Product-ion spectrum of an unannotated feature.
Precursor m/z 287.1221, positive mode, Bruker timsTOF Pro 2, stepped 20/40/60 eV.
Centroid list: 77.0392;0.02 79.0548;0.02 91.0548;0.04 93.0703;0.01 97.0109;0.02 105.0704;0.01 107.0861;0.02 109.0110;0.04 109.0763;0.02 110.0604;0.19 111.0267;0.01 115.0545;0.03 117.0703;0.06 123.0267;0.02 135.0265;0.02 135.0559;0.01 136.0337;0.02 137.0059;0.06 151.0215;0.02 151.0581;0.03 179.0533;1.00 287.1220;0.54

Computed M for [M+H]+: 287.1221 - 1.0073 = 286.1148
Of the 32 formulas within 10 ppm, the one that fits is C16H18N2OS (+2.9 ppm, RDBE 9).
So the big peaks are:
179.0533 C10H11OS+, loss of C6H8N2
137.0059 C7H5OS+, loss of C9H14N2
109.0110 C6H5S+, loss of C10H14N2O
Result: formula C16H18N2OS, SMILES Cc1cnccc1NC(=O)c1cc2c(s1)CCC(C)C2
Why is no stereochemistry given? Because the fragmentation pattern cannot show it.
